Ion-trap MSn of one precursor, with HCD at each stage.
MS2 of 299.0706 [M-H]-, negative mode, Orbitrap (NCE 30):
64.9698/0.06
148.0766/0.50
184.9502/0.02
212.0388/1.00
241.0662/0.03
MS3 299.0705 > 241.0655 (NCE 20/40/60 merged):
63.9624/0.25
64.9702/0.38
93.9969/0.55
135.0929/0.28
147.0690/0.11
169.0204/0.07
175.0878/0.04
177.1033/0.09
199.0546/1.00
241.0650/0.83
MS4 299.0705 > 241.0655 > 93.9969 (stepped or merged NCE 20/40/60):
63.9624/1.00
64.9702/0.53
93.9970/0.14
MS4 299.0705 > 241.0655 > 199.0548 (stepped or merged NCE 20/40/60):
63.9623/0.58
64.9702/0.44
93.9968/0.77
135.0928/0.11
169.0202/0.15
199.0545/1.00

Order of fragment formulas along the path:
C12H15N2O5S- -(C2H2O2)-> C10H13N2O3S- -(C9H9NO)-> CH4NO2S-
C12H15N2O5S- -(C2H2O2)-> C10H13N2O3S- -(C2H2O)-> C8H11N2O2S-
formula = C12H16N2O5S
smiles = CC(=O)Nc1ccc(C)c(S(=O)(=O)N(C)CC(=O)O)c1
